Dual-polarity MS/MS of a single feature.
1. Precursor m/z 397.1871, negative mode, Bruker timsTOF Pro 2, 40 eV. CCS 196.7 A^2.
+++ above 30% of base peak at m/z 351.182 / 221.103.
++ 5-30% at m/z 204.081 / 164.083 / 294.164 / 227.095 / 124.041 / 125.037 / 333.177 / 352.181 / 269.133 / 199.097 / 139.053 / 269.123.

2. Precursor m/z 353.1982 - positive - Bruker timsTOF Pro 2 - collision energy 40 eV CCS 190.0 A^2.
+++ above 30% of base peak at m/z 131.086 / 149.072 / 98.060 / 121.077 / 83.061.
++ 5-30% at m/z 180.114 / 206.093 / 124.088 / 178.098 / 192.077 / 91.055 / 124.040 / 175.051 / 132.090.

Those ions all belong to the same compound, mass 352.1889 from 397.1871 as [M+HCOO]-; 352.1909 from 353.1982 as [M+H]+.
1. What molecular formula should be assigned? C20H24N4O2
2. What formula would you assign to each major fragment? from the [M+HCOO]- precursor, 351.182 C20H23N4O2-; 227.095 C12H11N4O-; 221.103 C10H13N4O2-; 164.083 C8H10N3O-; 124.041 C6H6NO2-
3. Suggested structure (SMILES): O=C(NC1(C)Cc2ccccc2C1)C1CC(=O)N(C)C1c1nccn1C
